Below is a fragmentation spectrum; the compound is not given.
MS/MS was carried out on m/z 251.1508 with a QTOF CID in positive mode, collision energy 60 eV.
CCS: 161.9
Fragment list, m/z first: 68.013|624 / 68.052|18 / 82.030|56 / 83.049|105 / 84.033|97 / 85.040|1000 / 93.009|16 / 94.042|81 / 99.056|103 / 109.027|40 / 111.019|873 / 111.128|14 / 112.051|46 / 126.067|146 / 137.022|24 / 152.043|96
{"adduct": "[M+H]+", "formula": "C12H18N4O2", "smiles": "CCC1(CNC(=O)Nc2cc(OC)ncn2)CC1"}
